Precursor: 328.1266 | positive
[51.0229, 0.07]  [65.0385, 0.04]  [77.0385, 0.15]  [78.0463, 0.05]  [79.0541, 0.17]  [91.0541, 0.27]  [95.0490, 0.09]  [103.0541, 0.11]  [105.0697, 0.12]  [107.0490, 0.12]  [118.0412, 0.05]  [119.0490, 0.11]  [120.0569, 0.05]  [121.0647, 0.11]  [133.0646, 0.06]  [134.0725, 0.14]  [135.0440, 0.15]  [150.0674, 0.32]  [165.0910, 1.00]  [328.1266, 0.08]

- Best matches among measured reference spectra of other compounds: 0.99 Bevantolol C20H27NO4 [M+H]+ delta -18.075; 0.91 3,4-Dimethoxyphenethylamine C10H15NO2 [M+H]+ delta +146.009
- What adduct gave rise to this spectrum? [M+H]+
- Chemical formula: C15H16F3N3O2
- Determine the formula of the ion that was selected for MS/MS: C15H17F3N3O2+
- Which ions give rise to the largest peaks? 165.0910 C10H13O2+; 91.0541 C7H7+; 79.0541 C6H7+
- Total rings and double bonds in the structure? 8
- Which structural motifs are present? methoxy; benzene ring; pyrimidine; trifluoromethyl
- Putative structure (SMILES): COc1ccc(CCNc2nccc(C(F)(F)F)n2)cc1OC
- MS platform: Orbitrap ID-X, MSn scans merged into one pseudo-MS2
- CE: NCE 20/30/40/60 merged
